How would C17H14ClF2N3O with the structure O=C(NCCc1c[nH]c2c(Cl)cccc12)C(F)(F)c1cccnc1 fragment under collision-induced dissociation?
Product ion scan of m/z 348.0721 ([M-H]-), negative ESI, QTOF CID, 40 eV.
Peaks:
m/z	abundance	Ion
128.032	1.00	C6H4F2N-
151.032	0.09	C7H4FN2O-
219.034	0.09	C11H8ClN2O-
171.037	0.07	C7H5F2N2O-
150.010	0.05
131.025	0.04	C7H3N2O-
164.028	0.03
88.020	0.02	C3H3FNO-
Collision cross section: 167.2
